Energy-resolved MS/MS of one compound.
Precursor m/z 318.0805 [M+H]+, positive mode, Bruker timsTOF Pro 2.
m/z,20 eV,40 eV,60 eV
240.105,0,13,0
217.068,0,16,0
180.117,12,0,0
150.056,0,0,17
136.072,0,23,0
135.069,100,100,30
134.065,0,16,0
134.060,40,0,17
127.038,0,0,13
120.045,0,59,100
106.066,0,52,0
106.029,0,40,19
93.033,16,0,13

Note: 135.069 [C8H9NO+] is the top peak at low CE, replaced by 120.045 [C7H6NO+] once the energy is high.
{"fragments": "135.069 C8H9NO+, 134.060 C8H8NO+, 120.045 C7H6NO+, 106.066 C7H8N+, 106.029 C6H4NO+, 93.033 C6H5O+", "formula": "C16H15NO4S", "smiles": "O=S(=O)(c1ccc2c(c1)CCO2)N1CCOc2ccccc21"}
